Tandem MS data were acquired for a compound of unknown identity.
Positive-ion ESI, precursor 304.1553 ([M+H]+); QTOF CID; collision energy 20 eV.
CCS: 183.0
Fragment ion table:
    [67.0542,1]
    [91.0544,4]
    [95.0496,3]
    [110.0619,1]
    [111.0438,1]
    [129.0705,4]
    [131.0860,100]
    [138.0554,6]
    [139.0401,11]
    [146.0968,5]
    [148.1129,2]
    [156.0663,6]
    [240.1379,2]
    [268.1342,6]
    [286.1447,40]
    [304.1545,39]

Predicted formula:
C17H21NO4
Deduced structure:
O=C(NC1CC(c2ccccc2)C1)C1=CC(O)C(O)C(O)C1
